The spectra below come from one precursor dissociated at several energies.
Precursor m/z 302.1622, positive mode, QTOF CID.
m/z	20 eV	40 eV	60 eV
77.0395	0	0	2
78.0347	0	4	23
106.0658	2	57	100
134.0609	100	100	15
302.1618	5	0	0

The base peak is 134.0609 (C8H8NO+) when the collision energy is low and 106.0658 (C7H8N+) when it is high.
Identify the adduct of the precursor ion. [M+H]+. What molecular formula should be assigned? C15H19N5O2. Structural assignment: O=C(CCc1ccccn1)N1CCC(c2nc(=O)[nH][nH]2)CC1. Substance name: 5-{1-[3-(pyridin-2-yl)propanoyl]piperidin-4-yl}-2,3-dihydro-1H-1,2,4-triazol-3-one.
